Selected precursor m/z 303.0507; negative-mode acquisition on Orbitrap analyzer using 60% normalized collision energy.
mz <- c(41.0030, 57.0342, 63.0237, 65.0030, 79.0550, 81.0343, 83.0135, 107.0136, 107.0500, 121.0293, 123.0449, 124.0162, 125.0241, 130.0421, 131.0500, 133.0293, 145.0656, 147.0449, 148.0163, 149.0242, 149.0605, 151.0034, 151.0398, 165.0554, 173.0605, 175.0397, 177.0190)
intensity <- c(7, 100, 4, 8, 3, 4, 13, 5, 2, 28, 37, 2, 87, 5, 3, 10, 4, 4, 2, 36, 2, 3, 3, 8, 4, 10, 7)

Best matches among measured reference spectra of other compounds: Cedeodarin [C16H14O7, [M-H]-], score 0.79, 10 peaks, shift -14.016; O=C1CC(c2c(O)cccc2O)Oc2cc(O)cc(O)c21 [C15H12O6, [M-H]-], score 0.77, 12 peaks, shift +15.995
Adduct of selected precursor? [M-H]-
Formulas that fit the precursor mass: C15H12O7 (-1.1 ppm), C16H16O2S2 (-3.9 ppm), C7H18FN4O2PS2 (-4.3 ppm); 37 CHNOPSFCl formulas within 5 ppm
Candidate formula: C15H12O7
What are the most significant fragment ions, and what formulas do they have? 149.0242 C8H5O3-; 133.0293 C8H5O2-; 125.0241 C6H5O3-; 123.0449 C7H7O2-; 121.0293 C7H5O2-
Predicted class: Phenylpropanoids and polyketides > Flavonoids > Flavans
Natural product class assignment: Shikimates and Phenylpropanoids; Flavonoids
Which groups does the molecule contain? ketone; phenol; alcohol; benzene ring
Assigned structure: O=C1c2c(O)cc(O)cc2OC(c2c(O)cccc2O)C1O
Anyone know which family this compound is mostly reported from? Lamiaceae
